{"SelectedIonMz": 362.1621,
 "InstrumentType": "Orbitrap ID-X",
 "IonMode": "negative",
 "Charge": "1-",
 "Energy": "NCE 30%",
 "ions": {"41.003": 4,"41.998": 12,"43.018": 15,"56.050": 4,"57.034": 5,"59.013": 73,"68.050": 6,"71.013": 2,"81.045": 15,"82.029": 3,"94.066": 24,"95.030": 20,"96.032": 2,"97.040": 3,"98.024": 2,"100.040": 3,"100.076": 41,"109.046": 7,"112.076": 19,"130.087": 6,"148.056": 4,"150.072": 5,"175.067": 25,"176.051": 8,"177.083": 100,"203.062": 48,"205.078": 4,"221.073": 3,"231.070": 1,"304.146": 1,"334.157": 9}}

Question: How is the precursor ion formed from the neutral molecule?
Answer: [M-H]-
Question: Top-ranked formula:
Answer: C17H22FN5O3
Question: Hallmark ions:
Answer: 41.998 = cyanate
Question: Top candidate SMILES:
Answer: c1cc(F)cc(Cn2nnc(NC(=O)N3CC(C)OC(CO)C3)c2C)c1
